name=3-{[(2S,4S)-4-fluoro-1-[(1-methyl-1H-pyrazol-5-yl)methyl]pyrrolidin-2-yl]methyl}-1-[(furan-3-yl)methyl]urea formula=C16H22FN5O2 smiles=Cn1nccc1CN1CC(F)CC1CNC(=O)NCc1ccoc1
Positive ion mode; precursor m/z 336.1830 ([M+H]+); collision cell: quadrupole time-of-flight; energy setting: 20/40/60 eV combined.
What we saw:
[95.061]=100,
[102.072]=6,
[119.098]=2,
[145.078]=2,
[157.078]=4,
[175.087]=5,
[192.114]=3,
[196.125]=2,
[213.152]=6,
[239.131]=33,
[336.184]=12
